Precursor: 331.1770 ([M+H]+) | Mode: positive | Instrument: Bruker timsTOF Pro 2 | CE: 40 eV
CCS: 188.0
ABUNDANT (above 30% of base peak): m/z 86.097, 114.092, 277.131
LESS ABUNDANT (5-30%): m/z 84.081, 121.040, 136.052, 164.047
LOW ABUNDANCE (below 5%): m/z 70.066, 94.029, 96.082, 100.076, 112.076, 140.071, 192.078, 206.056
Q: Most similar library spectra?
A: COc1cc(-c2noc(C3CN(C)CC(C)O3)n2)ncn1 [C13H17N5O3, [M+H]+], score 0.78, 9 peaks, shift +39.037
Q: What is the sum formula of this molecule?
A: C17H22N4O3
Q: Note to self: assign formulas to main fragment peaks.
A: 277.131 C13H17N4O3+; 136.052 C6H6N3O+; 121.040 C6H5N2O+; 114.092 C6H12NO+; 86.097 C5H12N+
Q: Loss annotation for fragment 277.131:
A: C4H6
Q: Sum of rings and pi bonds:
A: 9
Q: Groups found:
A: tertiary amine; pyridine; morpholine
Q: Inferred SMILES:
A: CC1CN(C)CC(c2nc(-c3cc(OC4CCC4)ccn3)no2)O1
Q: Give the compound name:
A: (2R,6R)-2-[3-(4-cyclobutoxypyridin-2-yl)-1,2,4-oxadiazol-5-yl]-4,6-dimethylmorpholine
